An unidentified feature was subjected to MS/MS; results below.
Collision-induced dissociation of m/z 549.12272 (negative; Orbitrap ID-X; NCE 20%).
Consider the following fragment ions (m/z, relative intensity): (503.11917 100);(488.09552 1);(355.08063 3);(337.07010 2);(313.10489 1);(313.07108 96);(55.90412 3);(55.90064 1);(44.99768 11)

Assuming [M+HCOO]-, subtracting the adduct gives 549.12272 - 44.9982 = 504.1245 Da for the neutral.
For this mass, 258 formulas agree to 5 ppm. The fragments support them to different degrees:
C22H14F6N8 -0.1 ppm, 52%
C30H13FN8 -0.4 ppm, 52%
C28H24O7S +0.5 ppm, 52%
C24H24O12 -4.5 ppm, 98%
Scoring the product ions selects C24H24O12 (mass error -4.5 ppm, RDBE 13).
Consistent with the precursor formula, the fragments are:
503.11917 C24H23O12-, loss of formic acid from the adduct (CH2O2)
355.08063 C19H15O7-, loss of C6H10O7
313.07108 C17H13O6-, loss of C8H12O8
44.99768 CHO2-, loss of C24H24O12
Fragment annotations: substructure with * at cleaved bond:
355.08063 *C(O)C(*)Oc1cc2oc(-c3ccc(OC)cc3)cc(=O)c2c(O)c1OC
313.07108 *Oc1cc2oc(-c3ccc(OC)cc3)cc(=O)c2c(O)c1OC
What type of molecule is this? Flavonoids
Assigned: Comanthosid A / C24H24O12 / COC(=O)C1OC(Oc2cc3oc(-c4ccc(OC)cc4)cc(=O)c3c(O)c2OC)C(O)C(O)C1O
